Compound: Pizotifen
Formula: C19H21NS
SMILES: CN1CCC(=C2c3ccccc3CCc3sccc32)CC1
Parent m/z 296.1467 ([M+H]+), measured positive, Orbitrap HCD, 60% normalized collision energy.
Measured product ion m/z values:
44.049 9
58.065 19
68.049 5
70.065 6
81.057 4
82.065 16
94.065 8
96.080 100
97.010 8
97.088 9
98.096 6
115.054 6
123.026 4
129.070 5
141.070 4
165.070 6
166.078 4
191.086 4
199.058 7
